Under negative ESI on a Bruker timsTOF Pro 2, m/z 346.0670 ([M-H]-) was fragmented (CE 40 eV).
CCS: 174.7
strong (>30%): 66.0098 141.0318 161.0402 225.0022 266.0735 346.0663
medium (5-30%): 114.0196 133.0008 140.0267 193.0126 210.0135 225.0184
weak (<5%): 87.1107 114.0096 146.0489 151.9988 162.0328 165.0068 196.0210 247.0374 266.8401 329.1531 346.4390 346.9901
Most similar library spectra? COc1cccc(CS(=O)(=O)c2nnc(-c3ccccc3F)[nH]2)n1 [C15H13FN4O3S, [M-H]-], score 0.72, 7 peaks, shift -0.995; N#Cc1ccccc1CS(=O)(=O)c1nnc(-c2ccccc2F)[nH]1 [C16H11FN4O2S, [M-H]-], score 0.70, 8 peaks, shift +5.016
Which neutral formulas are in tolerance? C17H18NO3PS (-0.6 ppm), C16H14FN3O3S (+0.8 ppm), C9H20ClFN5O2PS (-1.5 ppm), C16H12ClF2N5 (-1.9 ppm), C10H23Cl2N5S2 (-8.4 ppm); 100 CHNOPSFCl formulas within 10 ppm
Which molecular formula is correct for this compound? C16H14FN3O3S
What's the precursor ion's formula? C16H13FN3O3S-
Fragmentation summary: 66.0098 C2N3-
SMILES: S(=O)(=O)(Cc1cccc(OC)c1)c1nnc(-c2ccccc2F)[nH]1
